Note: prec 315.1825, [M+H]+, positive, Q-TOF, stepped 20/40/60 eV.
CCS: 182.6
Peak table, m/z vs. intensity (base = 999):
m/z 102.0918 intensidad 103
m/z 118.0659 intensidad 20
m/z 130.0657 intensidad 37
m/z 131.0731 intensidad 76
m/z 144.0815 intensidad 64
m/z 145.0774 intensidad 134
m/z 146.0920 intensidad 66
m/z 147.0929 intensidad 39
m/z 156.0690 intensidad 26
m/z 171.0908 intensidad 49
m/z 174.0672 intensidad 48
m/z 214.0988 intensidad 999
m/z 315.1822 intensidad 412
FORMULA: C17H22N4O2
FRAGMENTS: 214.0988 C12H12N3O+; 174.0672 C9H8N3O+; 171.0908 C11H11N2+; 102.0918 C5H12NO+
GROUPS: urea, benzene ring, morpholine, pyrazole
SMILES: Cc1ccc(-n2nc(NC(=O)N3CCOCC3C)cc2C)cc1
